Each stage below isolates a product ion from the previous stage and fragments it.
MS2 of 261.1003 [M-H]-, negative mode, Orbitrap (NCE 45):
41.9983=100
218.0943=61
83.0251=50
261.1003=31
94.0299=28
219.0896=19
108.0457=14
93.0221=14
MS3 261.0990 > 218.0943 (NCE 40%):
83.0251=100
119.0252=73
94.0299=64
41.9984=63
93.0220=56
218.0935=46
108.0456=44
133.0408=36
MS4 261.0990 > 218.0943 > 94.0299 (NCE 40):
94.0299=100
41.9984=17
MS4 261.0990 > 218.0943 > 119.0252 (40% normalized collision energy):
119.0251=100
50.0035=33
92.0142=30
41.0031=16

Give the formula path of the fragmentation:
C12H13N4O3- -(CHNO)-> C11H12N3O2- -(C6H8N2O)-> C5H4NO-
C12H13N4O3- -(CHNO)-> C11H12N3O2- -(C5H9NO)-> C6H3N2O-
Question: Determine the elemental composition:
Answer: C12H14N4O3
Question: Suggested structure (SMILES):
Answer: O=C(c1ccc(=O)[nH]c1)N1CCN2C(=O)NCC2C1
